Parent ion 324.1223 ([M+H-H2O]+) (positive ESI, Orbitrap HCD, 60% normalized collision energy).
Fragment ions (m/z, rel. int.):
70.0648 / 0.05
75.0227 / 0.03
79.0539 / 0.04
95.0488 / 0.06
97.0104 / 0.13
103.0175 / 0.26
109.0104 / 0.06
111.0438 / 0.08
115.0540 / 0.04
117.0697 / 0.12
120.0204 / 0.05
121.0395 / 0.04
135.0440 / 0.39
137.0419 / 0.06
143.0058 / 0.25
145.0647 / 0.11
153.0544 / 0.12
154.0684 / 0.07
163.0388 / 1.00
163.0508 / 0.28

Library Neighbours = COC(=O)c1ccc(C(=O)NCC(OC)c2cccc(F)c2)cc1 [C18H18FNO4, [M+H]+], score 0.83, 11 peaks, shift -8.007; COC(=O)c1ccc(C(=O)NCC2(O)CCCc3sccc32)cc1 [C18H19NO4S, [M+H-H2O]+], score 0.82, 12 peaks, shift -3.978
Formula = C19H19NO5
Rdbe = 11
